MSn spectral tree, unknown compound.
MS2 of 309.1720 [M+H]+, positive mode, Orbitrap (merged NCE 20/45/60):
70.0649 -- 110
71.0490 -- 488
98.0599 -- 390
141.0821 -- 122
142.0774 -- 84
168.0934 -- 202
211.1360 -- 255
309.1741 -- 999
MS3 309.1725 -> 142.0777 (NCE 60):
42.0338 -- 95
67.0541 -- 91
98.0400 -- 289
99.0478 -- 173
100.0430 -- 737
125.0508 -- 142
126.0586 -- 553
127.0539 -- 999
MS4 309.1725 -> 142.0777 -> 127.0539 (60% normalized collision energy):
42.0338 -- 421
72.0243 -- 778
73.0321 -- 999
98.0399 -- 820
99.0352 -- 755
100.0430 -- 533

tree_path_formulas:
C15H22FN4O2+ -(C9H13NO2)-> C6H9FN3+ -(CH3)-> C5H6FN3+
1. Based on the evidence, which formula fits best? C15H21FN4O2
2. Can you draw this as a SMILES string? CCc1ncnc(N2CCN(C(=O)C3CCCO3)CC2)c1F
